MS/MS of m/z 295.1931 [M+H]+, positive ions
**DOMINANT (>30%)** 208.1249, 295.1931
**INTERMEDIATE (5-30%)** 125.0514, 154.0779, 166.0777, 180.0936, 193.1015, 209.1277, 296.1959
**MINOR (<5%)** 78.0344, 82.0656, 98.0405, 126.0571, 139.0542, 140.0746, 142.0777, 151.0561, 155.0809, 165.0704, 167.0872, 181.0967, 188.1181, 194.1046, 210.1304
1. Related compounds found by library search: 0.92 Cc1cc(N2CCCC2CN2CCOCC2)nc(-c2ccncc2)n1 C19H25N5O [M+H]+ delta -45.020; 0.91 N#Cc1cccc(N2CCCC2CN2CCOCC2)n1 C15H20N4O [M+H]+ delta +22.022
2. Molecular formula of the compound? C15H23FN4O
3. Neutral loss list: C4H9NO (morpholine) to 208.1249
4. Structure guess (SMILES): CCc1ncnc(N2CCCC2CN2CCOCC2)c1F
5. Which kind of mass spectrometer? Bruker timsTOF Pro 2
6. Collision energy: stepped 20/40/60 eV
7. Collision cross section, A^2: 166.3
